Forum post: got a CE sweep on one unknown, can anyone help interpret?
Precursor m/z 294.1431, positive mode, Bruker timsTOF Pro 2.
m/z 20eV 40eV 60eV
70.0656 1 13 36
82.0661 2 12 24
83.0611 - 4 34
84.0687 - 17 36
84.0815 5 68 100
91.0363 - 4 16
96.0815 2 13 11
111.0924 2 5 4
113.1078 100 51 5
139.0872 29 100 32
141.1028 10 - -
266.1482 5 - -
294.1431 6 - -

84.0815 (C5H10N+) becomes the base peak at high energy, while 113.1078 (C6H13N2+) holds that role at low energy.
1. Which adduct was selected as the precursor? [M+H]+
2. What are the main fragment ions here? 141.1028 C7H13N2O+, 113.1078 C6H13N2+, 96.0815 C6H10N+, 91.0363 C4H5F2+, 84.0815 C5H10N+, 84.0687 C4H8N2+, 83.0611 C4H7N2+, 82.0661 C5H8N+
3. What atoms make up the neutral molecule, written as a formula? C12H18F3N3O2
4. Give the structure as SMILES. C1CN(C(=O)NC(C)CC(F)(F)F)CC(=O)N1C1CC1
5. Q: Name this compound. 4-cyclopropyl-3-oxo-N-(4,4,4-trifluorobutan-2-yl)piperazine-1-carboxamide
